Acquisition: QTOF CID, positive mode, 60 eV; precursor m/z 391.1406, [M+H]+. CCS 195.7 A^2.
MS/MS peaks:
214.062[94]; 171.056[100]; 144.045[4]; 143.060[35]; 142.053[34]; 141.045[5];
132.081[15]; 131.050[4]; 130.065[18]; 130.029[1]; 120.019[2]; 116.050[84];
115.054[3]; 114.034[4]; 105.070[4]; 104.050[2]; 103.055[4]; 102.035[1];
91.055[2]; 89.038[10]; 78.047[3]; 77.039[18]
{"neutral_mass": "390.1328", "precursor_ion": "C21H19N4O4+", "fragments": "214.062 C11H8N3O2+, 171.056 C10H7N2O+, 143.060 C9H7N2+, 142.053 C9H6N2+, 132.081 C9H10N+, 130.065 C9H8N+, 116.050 C8H6N+, 77.039 C6H5+", "diagnostic_ions": "77.039 = phenyl", "formula": "C21H18N4O4", "rdbe": "15", "groups": "carboxylic acid, amide, benzene ring, pyrazole", "smiles": "NC(=O)c1cc(C(=O)N2Cc3ccccc3CC2C(=O)O)nn1-c1ccccc1"}
